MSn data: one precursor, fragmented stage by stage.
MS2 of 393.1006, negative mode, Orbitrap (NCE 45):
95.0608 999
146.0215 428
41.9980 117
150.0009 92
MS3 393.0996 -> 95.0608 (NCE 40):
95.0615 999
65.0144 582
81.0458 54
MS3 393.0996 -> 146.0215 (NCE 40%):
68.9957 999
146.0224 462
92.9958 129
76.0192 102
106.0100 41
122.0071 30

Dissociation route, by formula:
C18H16F3N4OS- -(C13H9F3N2OS)-> C5H7N2-
C18H16F3N4OS- -(C12H13N3OS)-> C6H3F3N-
Adduct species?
[M-H]-
Suggest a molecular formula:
C18H17F3N4OS
What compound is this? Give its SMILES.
c1(C)cc(C)n(C(CNC(=O)c2ccc(C(F)(F)F)nc2)c2ccsc2)n1
